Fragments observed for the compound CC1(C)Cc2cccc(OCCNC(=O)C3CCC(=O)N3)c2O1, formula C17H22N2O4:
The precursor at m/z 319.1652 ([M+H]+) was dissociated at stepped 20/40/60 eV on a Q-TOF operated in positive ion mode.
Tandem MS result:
peak_mz:72.045; int:20 | peak_mz:84.045; int:11 | peak_mz:127.087; int:2 | peak_mz:155.082; int:100 | peak_mz:208.134; int:15 | peak_mz:319.167; int:25
